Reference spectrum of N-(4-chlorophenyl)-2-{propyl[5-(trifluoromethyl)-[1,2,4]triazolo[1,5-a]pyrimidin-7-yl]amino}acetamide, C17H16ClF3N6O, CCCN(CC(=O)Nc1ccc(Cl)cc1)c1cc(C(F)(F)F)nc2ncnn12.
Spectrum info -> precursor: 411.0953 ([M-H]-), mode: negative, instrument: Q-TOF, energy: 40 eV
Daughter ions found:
> 244.082; 100 (C9H9F3N5-)
> 187.024; 48 (C6H2F3N4-)
> 215.043; 41
> 241.022; 14
> 214.035; 11 (C7H3F3N5-)
> 258.097; 7 (C10H11F3N5-)
> 160.013; 4
> 126.012; 4 (C6H5ClN-)
> 195.037; 2
Collision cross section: 184.0
